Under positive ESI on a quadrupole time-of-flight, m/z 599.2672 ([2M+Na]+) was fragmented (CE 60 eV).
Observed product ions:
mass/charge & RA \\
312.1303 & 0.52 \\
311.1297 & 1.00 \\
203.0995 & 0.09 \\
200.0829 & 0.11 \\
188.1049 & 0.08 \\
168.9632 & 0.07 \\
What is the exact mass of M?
288.1386
Deduce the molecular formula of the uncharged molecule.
C15H17FN4O
Give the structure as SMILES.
c1(F)cccc(N2CCCC(N3CCNC3=O)C2)c1C#N
